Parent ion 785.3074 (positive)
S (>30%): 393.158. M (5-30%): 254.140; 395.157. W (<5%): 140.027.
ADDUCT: [2M+H]+
FORMULA: C20H25ClN2O4
FRAGMENTS: 393.158 C20H26ClN2O4+; 254.140 C13H20NO4+; 140.027 C7H7ClN+
RDBE: 9
GROUPS: amide, lactam, benzene ring, aryl chloride
SMILES: O=C(C1CC(=O)N(c2ccccc2Cl)C1)N1CCOCC2(CCOCC2)C1
INSTRUMENT: Bruker timsTOF Pro 2
COLLISION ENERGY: 40 eV
CCS: 270.7
